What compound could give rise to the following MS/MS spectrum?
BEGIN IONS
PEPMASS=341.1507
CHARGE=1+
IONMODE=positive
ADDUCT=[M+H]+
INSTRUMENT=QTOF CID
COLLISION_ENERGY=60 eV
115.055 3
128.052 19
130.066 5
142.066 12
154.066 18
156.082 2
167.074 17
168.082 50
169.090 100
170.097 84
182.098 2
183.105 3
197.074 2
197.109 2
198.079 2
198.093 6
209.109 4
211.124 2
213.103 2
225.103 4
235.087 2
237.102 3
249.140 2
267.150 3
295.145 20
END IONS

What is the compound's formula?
C19H20N2O4
Suggested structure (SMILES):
c1cccc2nc(C3CC3)cc(C(=O)N3CCCC(O)(C(=O)O)C3)c12
